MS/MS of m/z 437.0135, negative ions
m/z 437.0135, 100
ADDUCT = [M-H]-
NEUTRAL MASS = 438.0208
CANDIDATE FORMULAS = C19H16Cl2N2O4S (0.0 ppm), C14H16Cl2F4N2O3S (+3.0 ppm), C10H15Cl2F2N6O5P (+4.8 ppm), C12H18ClF2N2O7PS (-4.8 ppm); 189 CHNOPSFCl formulas within 5 ppm
FORMULA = C19H16Cl2N2O4S
PRECURSOR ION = C19H15Cl2N2O4S-
INSTRUMENT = Orbitrap ID-X
COLLISION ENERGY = 20% (normalized)
